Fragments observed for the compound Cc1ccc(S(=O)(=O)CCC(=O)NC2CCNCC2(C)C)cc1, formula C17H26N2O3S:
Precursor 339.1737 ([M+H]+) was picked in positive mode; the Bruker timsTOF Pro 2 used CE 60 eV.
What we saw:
+++ (>30%) | 83.0860 [C6H11+], 112.1128 [C7H14N+], 139.0221 [C7H7OS+]
++ (5-30%) | 70.0656 [C4H8N+], 77.0396 [C6H5+], 91.0547 [C7H7+], 111.0269 [C6H7S+]
+ (<5%) | 95.0499 [C6H7O+], 95.0857 [C7H11+]
CCS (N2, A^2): 180.4
